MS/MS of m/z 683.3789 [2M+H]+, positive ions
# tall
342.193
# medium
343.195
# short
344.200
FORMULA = C18H23N5O2
FRAGMENTS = 342.193 C18H24N5O2+
INSTRUMENT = Bruker timsTOF Pro 2
COLLISION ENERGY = 20 eV
CCS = 254.8
